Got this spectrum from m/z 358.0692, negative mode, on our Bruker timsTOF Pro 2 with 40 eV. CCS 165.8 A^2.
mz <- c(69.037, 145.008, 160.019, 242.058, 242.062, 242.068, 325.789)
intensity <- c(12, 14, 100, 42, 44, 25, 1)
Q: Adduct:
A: [M+HCOO]-
Q: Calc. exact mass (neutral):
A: 313.0708
Q: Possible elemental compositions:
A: C10H14F3N3O3S (+0.6 ppm), C9H13F2N3O7 (-3.7 ppm), C10H12ClN7O3 (+6.3 ppm), C12H21ClFNOS2 (-8.7 ppm), C14H14F2NO3P (+9.8 ppm); 60 CHNOPSFCl formulas within 10 ppm
Q: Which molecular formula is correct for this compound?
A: C10H14F3N3O3S
Q: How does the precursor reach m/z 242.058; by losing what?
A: C4H4O4
Q: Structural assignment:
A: Cn1nccc1S(=O)(=O)N1CCC(O)(C(F)(F)F)CC1
